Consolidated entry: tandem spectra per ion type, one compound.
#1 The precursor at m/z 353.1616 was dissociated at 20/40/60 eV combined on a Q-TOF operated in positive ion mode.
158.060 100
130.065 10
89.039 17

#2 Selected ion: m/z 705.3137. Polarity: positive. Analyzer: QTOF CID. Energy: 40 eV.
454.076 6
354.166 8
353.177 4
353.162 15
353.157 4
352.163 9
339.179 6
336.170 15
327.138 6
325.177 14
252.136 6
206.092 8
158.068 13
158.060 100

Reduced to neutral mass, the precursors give 352.1543 from 353.1616 as [M+H]+, 352.1532 from 705.3137 as [2M+H]+.
FORMULA: C19H20N4O3
FRAGMENTS: from the [M+H]+ precursor, 158.060 C10H8NO+; 130.065 C9H8N+
SMILES: Cc1nnc(C23COCC2CN(C(=O)c2cc4ccccc4n2C)C3)o1
